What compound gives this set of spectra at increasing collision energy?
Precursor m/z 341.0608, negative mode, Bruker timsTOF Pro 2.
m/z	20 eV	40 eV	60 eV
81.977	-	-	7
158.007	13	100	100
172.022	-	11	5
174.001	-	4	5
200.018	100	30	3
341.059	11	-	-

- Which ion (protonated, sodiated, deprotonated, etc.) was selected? [M-H]-
- What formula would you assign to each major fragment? 200.018 C11H6NOS-, 172.022 C10H6NS-
- Which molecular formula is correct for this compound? C17H14N2O4S
- Assigned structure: O=C(NCC1CCOC1=O)c1ccc(-c2nc3ccccc3s2)o1
